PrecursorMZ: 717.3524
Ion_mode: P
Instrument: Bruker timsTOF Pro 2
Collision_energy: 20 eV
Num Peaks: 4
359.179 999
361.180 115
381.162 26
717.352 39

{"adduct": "[2M+H]+", "formula": "C20H26N2O2S", "rdbe": "9"}
